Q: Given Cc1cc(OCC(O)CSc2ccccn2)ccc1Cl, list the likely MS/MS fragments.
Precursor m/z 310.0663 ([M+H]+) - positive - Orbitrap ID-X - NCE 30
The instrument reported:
[112.021, 0.37] C5H6NS+
[117.070, 0.08] C9H9+
[118.065, 0.04]
[124.021, 0.02] C6H6NS+
[136.021, 0.33] C7H6NS+
[139.031, 0.03] C8H8Cl+
[145.065, 0.09] C10H9O+
[146.072, 0.54]
[150.037, 0.73] C8H8NS+
[151.045, 0.13] C8H9NS+
[153.046, 0.23] C9H10Cl+
[155.026, 0.03] C8H8ClO+
[163.031, 0.03] C10H8Cl+
[168.048, 0.32] C8H10NOS+
[181.041, 1.00] C10H10ClO+
[292.056, 0.34] C15H15ClNOS+
[310.066, 0.17] C15H17ClNO2S+
